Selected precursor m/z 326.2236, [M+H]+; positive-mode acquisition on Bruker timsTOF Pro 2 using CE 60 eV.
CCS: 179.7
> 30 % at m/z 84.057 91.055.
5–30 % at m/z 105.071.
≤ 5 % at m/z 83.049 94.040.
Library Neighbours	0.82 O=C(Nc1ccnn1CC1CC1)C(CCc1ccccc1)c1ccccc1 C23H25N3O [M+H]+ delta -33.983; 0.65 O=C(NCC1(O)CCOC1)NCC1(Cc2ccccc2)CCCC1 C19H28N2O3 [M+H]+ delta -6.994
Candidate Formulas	C17H28FN3O2 (-0.7 ppm), C18H32NO2P (-2.3 ppm), C20H27N3O (+2.8 ppm), C14H32ClN3O3 (+9.5 ppm); 15 CHNOPSFCl formulas within 10 ppm
Formula	C20H27N3O
Fragments	91.055 C7H7+; 84.057 C3H6N3+
Diagnostic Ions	91.055 = benzyl/tropylium
Smiles	CC(C)C(C(=O)Nc1ccn(C2CCCCC2)n1)c1ccccc1
Name	N-(1-cyclohexyl-1H-pyrazol-3-yl)-3-methyl-2-phenylbutanamide
